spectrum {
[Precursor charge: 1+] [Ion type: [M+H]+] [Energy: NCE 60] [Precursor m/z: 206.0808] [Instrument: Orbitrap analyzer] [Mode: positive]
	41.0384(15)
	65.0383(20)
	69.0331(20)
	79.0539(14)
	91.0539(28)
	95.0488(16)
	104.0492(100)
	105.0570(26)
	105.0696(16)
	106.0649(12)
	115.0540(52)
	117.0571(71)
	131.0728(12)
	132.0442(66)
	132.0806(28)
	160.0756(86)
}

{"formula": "C11H11NO3", "smiles": "c1ccc(C(=O)O)cc1N1CCCC1=O", "name": "3-(2-oxopyrrolidin-1-yl)benzoic acid"}
